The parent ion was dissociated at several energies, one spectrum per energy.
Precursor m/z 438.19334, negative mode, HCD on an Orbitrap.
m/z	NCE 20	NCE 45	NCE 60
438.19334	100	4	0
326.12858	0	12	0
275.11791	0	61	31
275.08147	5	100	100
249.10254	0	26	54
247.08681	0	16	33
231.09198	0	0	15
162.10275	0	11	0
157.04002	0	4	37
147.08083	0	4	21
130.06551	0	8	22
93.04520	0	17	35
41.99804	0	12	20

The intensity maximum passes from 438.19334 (C26H24N5O2-) at low energy to 275.08147 (C17H11N2O2-) at high energy.
Which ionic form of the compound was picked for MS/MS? [M-H]-
Give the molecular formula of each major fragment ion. 326.12858 C21H16N3O-; 275.08147 C17H11N2O2-; 249.10254 C16H13N2O-; 247.08681 C16H11N2O-; 231.09198 C16H11N2-; 162.10275 C9H12N3-; 157.04002 C9H5N2O-; 130.06551 C9H8N-
So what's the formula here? C26H25N5O2
Propose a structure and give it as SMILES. Cc1cccc(C(=O)Nc2c(C(=O)N3CCN(c4ccccn4)CC3)[nH]c3ccccc23)c1
